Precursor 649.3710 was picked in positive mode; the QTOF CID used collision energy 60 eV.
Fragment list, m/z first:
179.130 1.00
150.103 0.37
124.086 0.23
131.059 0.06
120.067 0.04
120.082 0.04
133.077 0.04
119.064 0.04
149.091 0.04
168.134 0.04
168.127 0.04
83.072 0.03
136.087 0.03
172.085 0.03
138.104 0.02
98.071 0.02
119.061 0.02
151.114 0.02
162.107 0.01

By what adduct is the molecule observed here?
[2M+H]+
Best-fit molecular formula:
C16H20N8
MS2 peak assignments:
179.130 C9H15N4+, 150.103 C8H12N3+, 136.087 C7H10N3+, 133.077 C8H9N2+, 124.086 C6H10N3+, 120.067 C7H8N2+, 83.072 C5H9N+
What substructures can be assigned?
secondary amine, benzene ring
Annotation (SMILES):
CCc1nc2n(n1)CC(NCc1nnnn1-c1ccccc1)CC2
